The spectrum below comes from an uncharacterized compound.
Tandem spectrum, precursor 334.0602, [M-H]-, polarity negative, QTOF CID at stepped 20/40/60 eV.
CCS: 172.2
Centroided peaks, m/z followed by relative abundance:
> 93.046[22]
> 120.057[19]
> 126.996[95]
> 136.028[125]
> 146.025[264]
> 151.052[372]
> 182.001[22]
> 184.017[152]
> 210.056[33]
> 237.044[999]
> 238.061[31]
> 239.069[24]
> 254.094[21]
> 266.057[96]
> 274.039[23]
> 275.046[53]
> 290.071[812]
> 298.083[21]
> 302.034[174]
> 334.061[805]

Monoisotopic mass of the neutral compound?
335.0673
Top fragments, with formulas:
302.034 C14H9ClN3O3-; 290.071 C14H13ClN3O2-; 184.017 C8H7ClNO2-; 151.052 C7H7N2O2-; 146.025 C8H4NO2-
Which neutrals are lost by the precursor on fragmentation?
CH4O (methanol) to 302.034; CO2 (carbon dioxide) to 290.071
Write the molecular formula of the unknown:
C15H14ClN3O4
double_bond_equivalents:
10
What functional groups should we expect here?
ester; amide; phenol; methoxy; benzene ring; pyrazole; aryl chloride
Q: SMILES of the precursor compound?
COC(=O)c1n[nH]c2c1CN(C(=O)c1cc(O)ccc1Cl)CC2
